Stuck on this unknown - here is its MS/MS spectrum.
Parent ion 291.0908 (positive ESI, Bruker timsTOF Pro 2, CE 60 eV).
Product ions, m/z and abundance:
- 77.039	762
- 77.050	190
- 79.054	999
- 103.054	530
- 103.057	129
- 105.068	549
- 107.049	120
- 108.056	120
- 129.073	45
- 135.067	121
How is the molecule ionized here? [M+H]+
Monoisotopic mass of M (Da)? 290.0837
Give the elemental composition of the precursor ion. C13H15N4O2S+
Assign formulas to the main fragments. 108.056 C5H6N3+; 105.068 C8H9+; 103.054 C8H7+; 79.054 C6H7+; 77.039 C6H5+
What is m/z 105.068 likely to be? C8H9+
For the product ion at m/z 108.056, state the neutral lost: C8H9NO2S
Characteristic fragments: 77.039 = phenyl
Deduce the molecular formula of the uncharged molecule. C13H14N4O2S
DBE: 9
Functional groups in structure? aniline nitrogen, nitrile, sulfonamide, benzene ring, pyrazole
In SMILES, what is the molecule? Cc1cccc(CS(=O)(=O)Nc2[nH]nc(C)c2C#N)c1
